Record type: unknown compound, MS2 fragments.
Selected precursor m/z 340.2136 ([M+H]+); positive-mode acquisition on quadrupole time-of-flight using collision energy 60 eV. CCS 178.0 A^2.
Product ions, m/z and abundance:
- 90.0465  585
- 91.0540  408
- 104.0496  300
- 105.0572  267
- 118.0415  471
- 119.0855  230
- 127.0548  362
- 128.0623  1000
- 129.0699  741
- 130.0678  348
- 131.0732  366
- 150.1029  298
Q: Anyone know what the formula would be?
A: C19H25N5O
Q: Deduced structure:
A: CCc1nc2n(n1)CC(NCc1ccc(C(=O)NC3CC3)cc1)CC2
